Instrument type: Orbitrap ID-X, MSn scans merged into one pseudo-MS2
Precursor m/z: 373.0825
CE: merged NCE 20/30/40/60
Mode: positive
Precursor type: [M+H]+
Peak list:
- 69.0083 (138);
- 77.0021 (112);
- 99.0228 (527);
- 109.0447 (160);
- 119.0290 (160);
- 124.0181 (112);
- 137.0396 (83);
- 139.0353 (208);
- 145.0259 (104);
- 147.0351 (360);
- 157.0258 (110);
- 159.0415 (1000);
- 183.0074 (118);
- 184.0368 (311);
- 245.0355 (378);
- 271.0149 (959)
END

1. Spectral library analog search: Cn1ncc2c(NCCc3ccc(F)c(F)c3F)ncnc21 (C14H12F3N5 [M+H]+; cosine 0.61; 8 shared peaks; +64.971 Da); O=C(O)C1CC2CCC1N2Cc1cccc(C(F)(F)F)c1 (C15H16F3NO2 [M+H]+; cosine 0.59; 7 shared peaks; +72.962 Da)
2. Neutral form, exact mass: 372.0755
3. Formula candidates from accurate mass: C13H14ClFN6O4 (+0.8 ppm), C16H15F3N2O3S (-0.9 ppm), C12H18ClF5O5 (-2.9 ppm); 79 CHNOPSFCl formulas within 5 ppm
4. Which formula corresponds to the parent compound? C16H15F3N2O3S
5. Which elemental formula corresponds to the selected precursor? C16H16F3N2O3S+
6. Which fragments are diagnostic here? 109.0447 = fluorobenzyl
7. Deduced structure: CCC(C(=O)Nc1nc(-c2c(F)cc(F)cc2F)c(C)s1)C(=O)OC
